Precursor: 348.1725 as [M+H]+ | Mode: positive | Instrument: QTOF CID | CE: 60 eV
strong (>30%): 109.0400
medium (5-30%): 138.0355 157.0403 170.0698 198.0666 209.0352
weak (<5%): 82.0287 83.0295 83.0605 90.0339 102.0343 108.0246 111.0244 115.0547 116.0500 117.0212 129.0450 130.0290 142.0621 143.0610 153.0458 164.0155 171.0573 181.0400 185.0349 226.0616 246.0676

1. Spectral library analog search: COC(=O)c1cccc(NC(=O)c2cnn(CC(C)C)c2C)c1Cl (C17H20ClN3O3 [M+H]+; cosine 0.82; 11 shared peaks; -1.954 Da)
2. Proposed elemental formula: C18H22FN3O3
3. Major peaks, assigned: 246.0676 C12H9FN3O2+; 198.0666 C11H8N3O+; 138.0355 C7H5FNO+; 130.0290 C8H4NO+; 109.0400 C5H5N2O+
4. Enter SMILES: CCC(CC)n1ncc(C(=O)Nc2cccc(C(=O)OC)c2F)c1C
